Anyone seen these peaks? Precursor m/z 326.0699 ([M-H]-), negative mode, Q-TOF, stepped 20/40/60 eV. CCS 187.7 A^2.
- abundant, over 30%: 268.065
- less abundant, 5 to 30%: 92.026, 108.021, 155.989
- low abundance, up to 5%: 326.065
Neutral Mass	327.0777
Candidate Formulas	C14H17NO6S (-1.5 ppm), C11H15F2NO8 (+1.8 ppm), C11H19Cl2F4NO (-2.5 ppm), C10H18F5NOS2 (+6.7 ppm), C10H17NO11 (-9.1 ppm); 69 CHNOPSFCl formulas within 10 ppm
Formula	C14H17NO6S
Fragments	268.065 C12H14NO4S-, 155.989 C6H4O3S-, 92.026 C6H4O-
Smiles	O=C(O)COc1ccc(S(=O)(=O)N2CCC23CCOC3)cc1
